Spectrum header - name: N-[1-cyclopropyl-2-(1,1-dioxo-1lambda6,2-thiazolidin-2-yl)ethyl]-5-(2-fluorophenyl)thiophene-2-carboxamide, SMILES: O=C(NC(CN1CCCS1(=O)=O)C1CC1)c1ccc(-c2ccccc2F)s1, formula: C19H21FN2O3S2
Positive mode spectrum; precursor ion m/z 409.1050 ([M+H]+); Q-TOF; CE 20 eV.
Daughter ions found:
# minor (below 5%)
179.033 [C10H8FS+] 96.082 [C6H10N+] 67.055 [C5H7+]
# intermediate (5-30%)
288.086 [C16H15FNOS+] 231.080 222.039 [C11H9FNOS+] 122.028 [C3H8NO2S+]
# dominant (above 30% of base peak)
409.106 [C19H22FN2O3S2+] 205.012 [C11H6FOS+] 188.075 134.028 [C4H8NO2S+]
